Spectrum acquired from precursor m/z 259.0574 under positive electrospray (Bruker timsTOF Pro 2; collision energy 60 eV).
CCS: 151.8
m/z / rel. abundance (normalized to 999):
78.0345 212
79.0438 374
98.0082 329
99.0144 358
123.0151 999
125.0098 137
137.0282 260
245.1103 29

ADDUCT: [M+H-CH3OH]+
FORMULA: C11H18N2O3S2
NAME: N-[cyclopropyl(1,3-thiazol-2-yl)methyl]-2-methoxypropane-1-sulfonamide
SMILES: O=S(=O)(CC(C)OC)NC(c1nccs1)C1CC1
